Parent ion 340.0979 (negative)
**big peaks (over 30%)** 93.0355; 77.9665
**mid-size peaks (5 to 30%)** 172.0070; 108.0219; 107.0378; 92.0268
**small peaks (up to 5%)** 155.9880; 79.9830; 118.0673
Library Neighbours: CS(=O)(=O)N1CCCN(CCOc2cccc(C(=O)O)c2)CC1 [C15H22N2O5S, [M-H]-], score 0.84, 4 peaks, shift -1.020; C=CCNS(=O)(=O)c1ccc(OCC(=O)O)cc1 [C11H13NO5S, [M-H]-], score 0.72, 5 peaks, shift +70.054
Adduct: [M-H]-
Formula: C14H19N3O5S
Precursor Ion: C14H18N3O5S-
Smiles: NS(=O)(=O)c1ccc(OCC(=O)NC2CCCCNC2=O)cc1
Instrument: Bruker timsTOF Pro 2
Collision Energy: 60 eV
Ccs: 171.4
